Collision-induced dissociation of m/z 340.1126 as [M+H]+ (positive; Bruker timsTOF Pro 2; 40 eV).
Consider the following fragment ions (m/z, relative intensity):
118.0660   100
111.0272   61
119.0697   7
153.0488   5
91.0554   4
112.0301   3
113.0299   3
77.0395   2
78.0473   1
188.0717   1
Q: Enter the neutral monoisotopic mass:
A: 339.1041
Q: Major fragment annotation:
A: 153.0488 C7H9N2S+, 118.0660 C8H8N+, 111.0272 C6H7S+, 91.0554 C7H7+
Q: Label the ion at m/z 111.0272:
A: C6H7S+
Q: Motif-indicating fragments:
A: 91.0554 = benzyl/tropylium
Q: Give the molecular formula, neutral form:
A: C18H17N3O2S
Q: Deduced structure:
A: CC(=O)N1c2ccccc2CC1c1nc(Cc2ccc(C)s2)no1
